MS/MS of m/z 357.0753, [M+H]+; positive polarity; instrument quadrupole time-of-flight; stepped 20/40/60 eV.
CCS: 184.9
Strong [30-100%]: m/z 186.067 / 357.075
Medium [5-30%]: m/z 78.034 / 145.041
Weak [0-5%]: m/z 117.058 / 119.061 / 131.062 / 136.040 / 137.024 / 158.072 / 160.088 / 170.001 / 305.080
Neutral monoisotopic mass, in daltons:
356.0676
Formula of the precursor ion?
C17H14ClN4O3+
Exercise: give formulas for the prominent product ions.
170.001 C7H5ClNO2+; 160.088 C9H10N3+; 136.040 C7H6NO2+; 78.034 C5H4N+
Formula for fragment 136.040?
C7H6NO2+
Which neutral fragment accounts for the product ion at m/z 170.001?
C10H9N3O
Neutral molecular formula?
C17H13ClN4O3
From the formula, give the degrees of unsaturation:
13
Structural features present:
amide; benzene ring; pyridine; pyrazole; aryl chloride
In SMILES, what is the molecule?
O1COc2cc(NC(=O)c3cnn(-c4ccccn4)c3C)c(Cl)cc21
